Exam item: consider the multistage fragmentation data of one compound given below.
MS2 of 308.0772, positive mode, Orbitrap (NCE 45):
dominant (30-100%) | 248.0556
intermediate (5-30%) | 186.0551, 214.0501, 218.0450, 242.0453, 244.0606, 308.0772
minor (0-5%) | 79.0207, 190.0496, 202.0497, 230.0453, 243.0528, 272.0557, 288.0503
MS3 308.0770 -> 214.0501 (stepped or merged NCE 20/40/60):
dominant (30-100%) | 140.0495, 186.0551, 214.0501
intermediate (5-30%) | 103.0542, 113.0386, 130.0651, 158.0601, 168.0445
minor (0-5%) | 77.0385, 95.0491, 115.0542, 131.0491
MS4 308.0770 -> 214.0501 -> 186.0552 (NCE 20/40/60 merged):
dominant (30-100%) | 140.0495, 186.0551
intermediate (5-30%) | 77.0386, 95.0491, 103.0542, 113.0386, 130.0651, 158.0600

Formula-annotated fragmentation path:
C14H14NO7+ -(C2H6O4)-> C12H8NO3+ -(CO)-> C11H8NO2+
Which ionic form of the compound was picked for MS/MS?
[M+H]+
What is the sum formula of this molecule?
C14H13NO7
Predicted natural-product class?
Alkaloids > Tyrosine alkaloids > Amarylidaceae alkaloids
Any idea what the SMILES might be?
C1(O)C2NC(=O)c3c(cc4c(c3O)OCO4)C2=CC(O)C1O
Structure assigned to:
Narciclasine
